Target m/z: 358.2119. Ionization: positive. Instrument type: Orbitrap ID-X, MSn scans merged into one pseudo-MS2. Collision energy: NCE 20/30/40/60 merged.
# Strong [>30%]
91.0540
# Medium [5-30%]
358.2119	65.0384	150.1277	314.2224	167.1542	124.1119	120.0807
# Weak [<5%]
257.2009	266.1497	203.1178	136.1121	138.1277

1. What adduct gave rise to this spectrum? [M+H]+
2. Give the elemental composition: C20H27N3O3
3. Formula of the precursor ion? C20H28N3O3+
4. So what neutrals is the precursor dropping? CO2 (carbon dioxide) to 314.2224, C7H8 (toluene) to 266.1497
5. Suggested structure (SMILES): O=C(NCC(=O)N1CC(N2CC3CCCC3C2)C1)OCc1ccccc1
